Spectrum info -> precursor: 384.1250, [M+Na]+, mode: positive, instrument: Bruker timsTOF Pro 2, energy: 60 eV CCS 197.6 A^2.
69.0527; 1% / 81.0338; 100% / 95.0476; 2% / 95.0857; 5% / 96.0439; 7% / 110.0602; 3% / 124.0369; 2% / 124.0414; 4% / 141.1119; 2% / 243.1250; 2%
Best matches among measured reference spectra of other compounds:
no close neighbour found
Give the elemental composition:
C19H23NO4S
Which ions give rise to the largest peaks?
110.0602 C6H8NO+; 96.0439 C5H6NO+; 95.0857 C7H11+; 81.0338 C5H5O+
Structure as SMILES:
O=C(NC1CCCCCC1)c1ccc(CS(=O)(=O)c2ccccc2)o1
